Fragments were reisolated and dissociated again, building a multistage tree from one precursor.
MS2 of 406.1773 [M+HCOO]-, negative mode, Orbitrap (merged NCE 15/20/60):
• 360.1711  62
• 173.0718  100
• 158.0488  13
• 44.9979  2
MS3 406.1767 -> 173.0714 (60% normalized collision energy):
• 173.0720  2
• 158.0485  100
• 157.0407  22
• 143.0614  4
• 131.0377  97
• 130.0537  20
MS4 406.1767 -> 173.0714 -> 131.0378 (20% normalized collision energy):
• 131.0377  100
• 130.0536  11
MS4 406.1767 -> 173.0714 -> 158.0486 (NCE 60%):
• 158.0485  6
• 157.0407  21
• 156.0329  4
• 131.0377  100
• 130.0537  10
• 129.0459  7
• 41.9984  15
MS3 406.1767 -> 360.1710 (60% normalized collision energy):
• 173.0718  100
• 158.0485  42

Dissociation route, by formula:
C23H24N3O4- -(C13H15NO3)-> C10H9N2O- -(C2H4N)-> C8H5NO-
C23H24N3O4- -(C13H15NO3)-> C10H9N2O- -(CH3)-> C9H6N2O-
C23H24N3O4- -(CH2O2)-> C22H22N3O2-
What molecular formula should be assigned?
C22H23N3O2
Deduced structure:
Cn1c(=O)ccc2ccc(NC(=O)NC3(C)CCCc4ccccc43)cc21
